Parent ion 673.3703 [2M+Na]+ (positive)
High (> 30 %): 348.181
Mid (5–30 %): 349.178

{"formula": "C18H23N5O", "instrument": "Bruker timsTOF Pro 2", "collision_energy": "stepped 20/40/60 eV", "ccs": "261.4"}
